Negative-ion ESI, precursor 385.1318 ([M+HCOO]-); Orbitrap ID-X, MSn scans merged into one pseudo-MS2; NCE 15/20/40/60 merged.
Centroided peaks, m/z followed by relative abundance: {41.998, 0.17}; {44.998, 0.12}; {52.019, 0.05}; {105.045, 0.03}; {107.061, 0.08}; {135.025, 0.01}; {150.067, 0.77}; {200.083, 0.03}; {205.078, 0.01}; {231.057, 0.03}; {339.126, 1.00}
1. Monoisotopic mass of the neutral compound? 340.1336
2. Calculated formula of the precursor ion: C19H18FN4O4-
3. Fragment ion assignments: 339.126 C18H16FN4O2-, 150.067 C7H8N3O-, 107.061 C6H7N2-, 52.019 C3H2N-, 41.998 CNO-
4. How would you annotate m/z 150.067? C7H8N3O-
5. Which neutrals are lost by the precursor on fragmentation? CH2O2 (formic acid from the adduct) to 339.126
6. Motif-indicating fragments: 41.998 = cyanate
7. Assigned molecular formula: C18H17FN4O2
8. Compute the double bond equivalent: 12
9. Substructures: amide; benzene ring; pyrazole; aryl fluoride
10. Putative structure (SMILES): O=C(NCCc1coc(-c2ccc(F)cc2)n1)c1n[nH]c2c1CCC2
